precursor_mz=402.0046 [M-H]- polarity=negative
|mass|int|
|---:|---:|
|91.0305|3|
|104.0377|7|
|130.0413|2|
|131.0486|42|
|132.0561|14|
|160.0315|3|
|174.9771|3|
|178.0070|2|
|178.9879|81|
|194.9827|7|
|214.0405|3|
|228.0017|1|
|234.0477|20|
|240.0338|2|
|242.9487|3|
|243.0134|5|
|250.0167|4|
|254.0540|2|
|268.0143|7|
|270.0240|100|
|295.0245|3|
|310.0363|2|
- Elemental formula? C14H9ClF3N5O2S
- Assigned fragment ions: 178.9879 C7H3ClF3-
- What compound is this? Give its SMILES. O=S(=O)(Nc1cccc(-n2cnnn2)c1)c1ccc(Cl)cc1C(F)(F)F
- Compound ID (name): 4-chloro-N-[3-(1H-1,2,3,4-tetrazol-1-yl)phenyl]-2-(trifluoromethyl)benzene-1-sulfonamide
- Which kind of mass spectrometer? Bruker timsTOF Pro 2
- Collision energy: 40 eV
- CCS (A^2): 261.2
